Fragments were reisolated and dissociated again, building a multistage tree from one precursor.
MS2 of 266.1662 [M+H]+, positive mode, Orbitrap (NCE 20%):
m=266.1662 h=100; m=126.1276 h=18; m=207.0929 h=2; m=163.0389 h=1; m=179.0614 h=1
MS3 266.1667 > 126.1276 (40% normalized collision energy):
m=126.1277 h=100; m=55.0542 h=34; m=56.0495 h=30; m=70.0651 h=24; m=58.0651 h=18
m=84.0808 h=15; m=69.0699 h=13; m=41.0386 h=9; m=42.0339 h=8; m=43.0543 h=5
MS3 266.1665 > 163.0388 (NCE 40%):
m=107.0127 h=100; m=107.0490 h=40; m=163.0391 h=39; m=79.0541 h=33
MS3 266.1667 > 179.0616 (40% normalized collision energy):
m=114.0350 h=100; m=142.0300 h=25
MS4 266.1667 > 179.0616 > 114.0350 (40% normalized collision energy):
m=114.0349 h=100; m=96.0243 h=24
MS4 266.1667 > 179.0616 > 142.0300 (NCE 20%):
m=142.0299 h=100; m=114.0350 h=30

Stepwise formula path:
C14H21FN3O+ -(C6H5FN2O)-> C8H16N+
C14H21FN3O+ -(C5H13N)-> C9H8FN2O+
FORMULA: C14H20FN3O
SMILES: CC(C)N1CCC(NC(=O)c2ccc(F)cn2)CC1
